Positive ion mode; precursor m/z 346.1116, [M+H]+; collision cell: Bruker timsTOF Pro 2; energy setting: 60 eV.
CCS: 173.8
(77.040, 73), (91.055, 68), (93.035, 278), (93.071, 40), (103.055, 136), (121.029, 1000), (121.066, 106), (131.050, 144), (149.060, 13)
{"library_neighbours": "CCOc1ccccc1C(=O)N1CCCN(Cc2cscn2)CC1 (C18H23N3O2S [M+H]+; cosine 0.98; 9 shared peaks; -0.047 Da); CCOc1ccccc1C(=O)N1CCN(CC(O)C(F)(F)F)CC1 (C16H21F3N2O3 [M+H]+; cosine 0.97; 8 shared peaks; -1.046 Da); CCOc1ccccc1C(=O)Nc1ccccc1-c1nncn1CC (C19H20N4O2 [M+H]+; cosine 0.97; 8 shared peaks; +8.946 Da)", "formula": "C18H19NO4S", "precursor_ion": "C18H20NO4S+", "smiles": "CCOc1ccccc1C(=O)N1CCS(=O)(=O)c2ccccc2C1"}
